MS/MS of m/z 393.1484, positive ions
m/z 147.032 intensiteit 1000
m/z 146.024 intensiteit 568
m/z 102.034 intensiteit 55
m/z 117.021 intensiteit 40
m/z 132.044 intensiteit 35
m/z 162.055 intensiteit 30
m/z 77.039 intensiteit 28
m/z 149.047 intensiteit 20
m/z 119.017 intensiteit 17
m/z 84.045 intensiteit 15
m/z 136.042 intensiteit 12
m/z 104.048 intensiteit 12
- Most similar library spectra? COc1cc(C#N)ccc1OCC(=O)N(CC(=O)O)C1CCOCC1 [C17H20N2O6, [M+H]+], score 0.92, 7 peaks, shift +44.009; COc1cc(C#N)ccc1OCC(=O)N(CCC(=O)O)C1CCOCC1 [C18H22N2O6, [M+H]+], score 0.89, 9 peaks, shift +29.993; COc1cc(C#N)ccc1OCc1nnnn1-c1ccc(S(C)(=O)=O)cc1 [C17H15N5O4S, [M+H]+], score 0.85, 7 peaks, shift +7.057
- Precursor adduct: [M+H]+
- Formula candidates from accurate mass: C19H24N2O5S (+1.4 ppm), C21H21N4O2P (+2.3 ppm), C11H23ClF2N6O5 (+6.3 ppm); 144 CHNOPSFCl formulas within 10 ppm
- Formula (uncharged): C19H24N2O5S
- Diagnostic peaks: 77.039 = phenyl
- Deduced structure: COc1cc(C#N)ccc1OCC(=O)N(C1CCCC1)C1CCS(=O)(=O)C1
- Instrument: Bruker timsTOF Pro 2
- Collision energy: 60 eV
- Collision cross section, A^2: 197.7
